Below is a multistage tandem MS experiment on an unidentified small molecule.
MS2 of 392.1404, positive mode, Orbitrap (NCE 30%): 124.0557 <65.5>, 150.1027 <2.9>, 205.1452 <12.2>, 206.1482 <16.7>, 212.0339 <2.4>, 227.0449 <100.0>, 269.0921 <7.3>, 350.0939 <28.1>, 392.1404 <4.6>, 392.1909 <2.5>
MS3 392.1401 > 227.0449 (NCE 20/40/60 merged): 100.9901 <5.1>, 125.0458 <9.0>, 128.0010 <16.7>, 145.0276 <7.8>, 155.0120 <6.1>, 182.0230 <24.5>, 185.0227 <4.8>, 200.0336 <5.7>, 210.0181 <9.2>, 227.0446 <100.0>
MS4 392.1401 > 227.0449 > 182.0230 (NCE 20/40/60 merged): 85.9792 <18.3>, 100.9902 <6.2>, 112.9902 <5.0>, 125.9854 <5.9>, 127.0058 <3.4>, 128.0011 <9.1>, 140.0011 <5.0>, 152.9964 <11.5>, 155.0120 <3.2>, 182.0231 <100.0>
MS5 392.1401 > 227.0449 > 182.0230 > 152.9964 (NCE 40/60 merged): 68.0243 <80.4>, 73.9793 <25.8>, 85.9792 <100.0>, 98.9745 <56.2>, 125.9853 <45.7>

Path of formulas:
C17H20ClFN7O+ -(C10H12FN)-> C7H8ClN6O+ -(CH3NO)-> C6H5ClN5+ -(CH3N)-> C5H2ClN4+
{"adduct": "[M+H]+", "formula": "C17H19ClFN7O", "smiles": "N(c1cc(OC(C)C)n[nH]1)c1nc(NC(C)c2ccc(F)cn2)ncc1Cl", "name": "AZ-23"}
